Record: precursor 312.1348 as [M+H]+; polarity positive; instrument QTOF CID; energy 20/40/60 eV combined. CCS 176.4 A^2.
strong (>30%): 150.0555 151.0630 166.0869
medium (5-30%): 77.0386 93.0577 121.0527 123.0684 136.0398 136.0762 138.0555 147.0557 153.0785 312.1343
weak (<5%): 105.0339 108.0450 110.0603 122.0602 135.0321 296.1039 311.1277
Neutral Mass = 311.1270
Precursor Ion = C17H18N3O3+
Fragments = 166.0869 C9H12NO2+, 151.0630 C8H9NO2+, 150.0555 C8H8NO2+
Diagnostic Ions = 77.0386 = phenyl
Formula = C17H17N3O3
Rdbe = 11
Groups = methoxy; aniline nitrogen; benzene ring
Smiles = o1c(CNc2cc(OC)ccc2OC)nnc1-c1ccccc1
